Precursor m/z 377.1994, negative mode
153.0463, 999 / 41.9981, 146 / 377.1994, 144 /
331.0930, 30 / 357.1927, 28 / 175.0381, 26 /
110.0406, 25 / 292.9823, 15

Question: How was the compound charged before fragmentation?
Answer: [M-H]-
Question: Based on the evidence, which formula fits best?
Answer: C19H27FN4O3
Question: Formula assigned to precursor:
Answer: C19H26FN4O3-
Question: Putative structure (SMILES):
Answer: NC(=O)c1ccc(F)c(NC(=O)NCC2(N3CCOCC3)CCCCC2)c1
Question: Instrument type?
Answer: Orbitrap ID-X
Question: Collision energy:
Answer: merged NCE 20/30/60
